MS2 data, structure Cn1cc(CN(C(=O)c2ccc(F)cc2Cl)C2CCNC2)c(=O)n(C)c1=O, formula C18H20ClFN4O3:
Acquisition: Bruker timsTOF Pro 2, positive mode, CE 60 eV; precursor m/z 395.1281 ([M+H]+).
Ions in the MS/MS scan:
large [over 30%]: [96.045]
medium [5 to 30%]: [128.990, 153.066, 156.985]
CCS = 184.9
